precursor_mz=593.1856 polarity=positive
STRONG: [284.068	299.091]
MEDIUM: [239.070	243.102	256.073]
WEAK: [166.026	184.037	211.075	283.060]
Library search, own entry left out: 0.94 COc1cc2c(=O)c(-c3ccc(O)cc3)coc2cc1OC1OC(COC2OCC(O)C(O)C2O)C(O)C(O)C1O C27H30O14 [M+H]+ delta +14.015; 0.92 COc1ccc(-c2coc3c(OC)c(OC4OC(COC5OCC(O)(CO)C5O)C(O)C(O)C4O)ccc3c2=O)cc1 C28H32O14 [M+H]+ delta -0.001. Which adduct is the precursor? [M+H]+. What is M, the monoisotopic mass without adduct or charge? 592.1792. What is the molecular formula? C28H32O14. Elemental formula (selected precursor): C28H33O14+. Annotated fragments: 299.091 C17H15O5+, 284.068 C16H12O5+, 283.060 C16H11O5+, 256.073 C15H12O4+, 239.070 C15H11O3+, 184.037 C8H8O5+. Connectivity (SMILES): COc1ccc(-c2coc3cc(OC4OC(COC5OCC(O)(CO)C5O)C(O)C(O)C4O)c(OC)cc3c2=O)cc1. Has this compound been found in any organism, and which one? Glycosmis pentaphylla. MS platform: Orbitrap ID-X. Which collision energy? NCE 60%.
